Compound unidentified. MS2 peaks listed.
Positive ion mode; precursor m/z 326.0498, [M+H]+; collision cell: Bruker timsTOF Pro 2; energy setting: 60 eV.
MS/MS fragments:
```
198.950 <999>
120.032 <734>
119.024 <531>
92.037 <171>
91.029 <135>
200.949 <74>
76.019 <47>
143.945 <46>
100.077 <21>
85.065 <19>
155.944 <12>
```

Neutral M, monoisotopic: 325.0426
Elemental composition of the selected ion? C13H17BrN3O2+
Which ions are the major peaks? 198.950 C6H4BrN2O+, 120.032 C6H4N2O+, 119.024 C6H3N2O+, 92.037 C5H4N2+, 91.029 C5H3N2+
Fragment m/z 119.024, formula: C6H3N2O+
What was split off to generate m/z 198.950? C7H13NO
Which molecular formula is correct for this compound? C13H16BrN3O2
Unsaturation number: 7
Present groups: urea; pyridine; aryl bromide
Structure, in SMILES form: O=C(Nc1cncc(Br)c1)N1CCOCC2(CC2)C1
Molecule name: N-(5-bromopyridin-3-yl)-5-oxa-8-azaspiro[2.6]nonane-8-carboxamide
